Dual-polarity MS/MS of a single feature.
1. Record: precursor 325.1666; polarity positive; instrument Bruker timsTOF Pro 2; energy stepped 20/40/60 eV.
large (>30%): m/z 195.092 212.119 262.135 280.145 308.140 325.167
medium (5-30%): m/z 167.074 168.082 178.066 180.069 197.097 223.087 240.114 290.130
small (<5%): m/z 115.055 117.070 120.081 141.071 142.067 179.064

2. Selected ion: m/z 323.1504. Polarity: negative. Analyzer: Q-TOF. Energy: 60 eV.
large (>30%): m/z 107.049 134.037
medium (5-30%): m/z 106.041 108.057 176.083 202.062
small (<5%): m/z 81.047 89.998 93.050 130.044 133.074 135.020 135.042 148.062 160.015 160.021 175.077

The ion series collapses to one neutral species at 324.1593 from 325.1666 as [M+H]+, 324.1577 from 323.1504 as [M-H]-.
Identify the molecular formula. C18H20N4O2
Which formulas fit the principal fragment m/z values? from the [M-H]- precursor, 202.062 C10H8N3O2-; 176.083 C9H10N3O-; 134.037 C6H4N3O-; 108.057 C5H6N3-; 106.041 C5H4N3-
Give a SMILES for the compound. Cc1ccccc1C(N)C(=O)Nc1ccc(NC(=O)C2CC2)nc1
Identified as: N-{5-[2-amino-2-(2-methylphenyl)acetamido]pyridin-2-yl}cyclopropanecarboxamide
